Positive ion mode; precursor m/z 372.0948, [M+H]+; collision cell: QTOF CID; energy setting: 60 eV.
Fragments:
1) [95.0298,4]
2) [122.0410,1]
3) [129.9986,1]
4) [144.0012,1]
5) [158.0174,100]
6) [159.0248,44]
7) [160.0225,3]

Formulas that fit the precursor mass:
C11H22ClF3NO5P (-0.3 ppm), C16H19ClFN3O2S (+1.3 ppm), C11H13F4N5O5 (+6.0 ppm), C17H14FN5O2S (+6.2 ppm), C20H19ClNO2P (+9.0 ppm); 130 CHNOPSFCl formulas within 10 ppm
What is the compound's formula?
C16H19ClFN3O2S
For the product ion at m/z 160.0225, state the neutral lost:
C10H13ClN2O
Proposed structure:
CCc1nc(S(=O)(=O)N(C)c2ccc(F)cc2Cl)cn1CC1CC1
